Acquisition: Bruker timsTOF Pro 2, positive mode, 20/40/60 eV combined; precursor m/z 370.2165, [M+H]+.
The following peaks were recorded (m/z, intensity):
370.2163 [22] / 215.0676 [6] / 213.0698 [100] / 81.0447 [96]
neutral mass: 369.2086
candidate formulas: C18H31N3O3S (+1.7 ppm), C23H28FNO2 (-3.2 ppm), C16H30F3N3OS (+8.3 ppm), C15H27N7O4 (-8.7 ppm); 41 CHNOPSFCl formulas within 10 ppm
formula: C18H31N3O3S
fragments: 81.0447 C4H5N2+
smiles: c1c(CNCC2CCOC2C(C)(C)C)cnn1C1(C)CCS(=O)(=O)C1
